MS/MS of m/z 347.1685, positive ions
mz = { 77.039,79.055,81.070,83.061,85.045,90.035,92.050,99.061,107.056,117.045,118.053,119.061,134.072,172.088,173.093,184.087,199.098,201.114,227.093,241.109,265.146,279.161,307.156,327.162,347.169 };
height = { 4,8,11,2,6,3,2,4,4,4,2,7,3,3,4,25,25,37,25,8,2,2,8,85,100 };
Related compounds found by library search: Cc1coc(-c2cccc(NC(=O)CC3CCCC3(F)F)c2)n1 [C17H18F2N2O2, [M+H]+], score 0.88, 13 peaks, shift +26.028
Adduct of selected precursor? [M+H]+
Possible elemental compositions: C18H20F2N4O (+2.0 ppm), C10H27FN6O2S2 (-2.5 ppm), C17H25ClF2N2O (-3.2 ppm); 57 CHNOPSFCl formulas within 10 ppm
Which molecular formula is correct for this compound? C18H20F2N4O
Which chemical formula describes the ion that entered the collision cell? C18H21F2N4O+
Main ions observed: 327.162 C18H20FN4O+, 307.156 C18H19N4O+, 227.093 C12H11N4O+, 201.114 C11H13N4+, 199.098 C11H11N4+, 184.087 C11H10N3+, 81.070 C6H9+, 79.055 C6H7+
Propose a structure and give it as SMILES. O=C(CC1CCCC1(F)F)Nc1cccc(-c2nc(C3CC3)n[nH]2)c1
Instrument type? Bruker timsTOF Pro 2
Collision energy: stepped 20/40/60 eV
CCS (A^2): 190.3
